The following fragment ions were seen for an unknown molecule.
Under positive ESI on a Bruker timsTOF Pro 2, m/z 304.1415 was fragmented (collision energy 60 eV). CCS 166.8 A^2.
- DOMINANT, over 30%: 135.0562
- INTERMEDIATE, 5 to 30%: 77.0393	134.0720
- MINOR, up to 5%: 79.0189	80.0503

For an [M+H]+ ion, the uncharged species has mass 304.1415 - 1.0073 = 303.1342 Da.
For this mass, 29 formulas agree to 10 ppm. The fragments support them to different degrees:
C11H18FN5O4 -0.2 ppm, 100%
C14H17N5O3 +3.6 ppm, 100%
C19H17N3O -9.7 ppm, 100%
Product-ion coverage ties C14H17N5O3 with C19H17N3O; formula assigned as C14H17N5O3 (+3.6 ppm, RDBE 9).
Main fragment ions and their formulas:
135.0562 C7H7N2O+, loss of C7H11N3O2
134.0720 C7H8N3+, loss of C7H10N2O3
Best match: O=C(NC1COCC1Oc1cn[nH]c1)c1cc2n(n1)CCC2 [C14H17N5O3]
